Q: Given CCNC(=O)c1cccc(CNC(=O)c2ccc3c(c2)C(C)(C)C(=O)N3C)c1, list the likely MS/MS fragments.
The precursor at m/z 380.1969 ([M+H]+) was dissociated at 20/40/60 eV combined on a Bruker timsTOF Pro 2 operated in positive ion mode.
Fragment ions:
# large [30-100%]
202.0871 [C12H12NO2+] 335.1395 [C20H19N2O3+] 119.0497 [C8H7O+]
# medium [5-30%]
380.1973 [C22H26N3O3+] 91.0547 [C7H7+] 174.0923 [C11H12NO+] 187.0636 [C11H9NO2+]
# small [0-5%]
159.0684 [C10H9NO+]
Ion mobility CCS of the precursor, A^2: 204.6
